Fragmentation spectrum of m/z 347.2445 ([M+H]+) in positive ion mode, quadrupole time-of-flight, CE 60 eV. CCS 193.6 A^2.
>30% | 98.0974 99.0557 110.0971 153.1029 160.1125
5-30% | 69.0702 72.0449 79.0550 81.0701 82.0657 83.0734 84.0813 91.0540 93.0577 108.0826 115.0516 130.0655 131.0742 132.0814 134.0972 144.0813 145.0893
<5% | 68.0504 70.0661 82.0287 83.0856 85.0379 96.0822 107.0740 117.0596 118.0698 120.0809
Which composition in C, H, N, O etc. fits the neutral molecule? C19H30N4O2. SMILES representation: Cc1ccccc1NC1CCN(C(C)C(=O)NC(=O)NC(C)C)CC1.
